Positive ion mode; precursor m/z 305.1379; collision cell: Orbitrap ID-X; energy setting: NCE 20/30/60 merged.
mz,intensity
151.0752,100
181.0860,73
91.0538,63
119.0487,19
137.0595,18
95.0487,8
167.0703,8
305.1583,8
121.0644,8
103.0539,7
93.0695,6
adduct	[M+H]+
neutral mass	304.1311
candidate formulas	C15H22F2O2S (-0.8 ppm), C17H20O5 (-1.5 ppm), C10H20N6O3S (-3.7 ppm); 19 CHNOPSFCl formulas within 5 ppm
formula	C17H20O5
precursor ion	C17H21O5+
np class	Shikimates and Phenylpropanoids; Stilbenoids; Monomeric stilbenes
smiles	COc1cc(CCc2cc(OC)c(O)c(OC)c2)ccc1O
name	Dendrophenol
main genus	Dendrobium
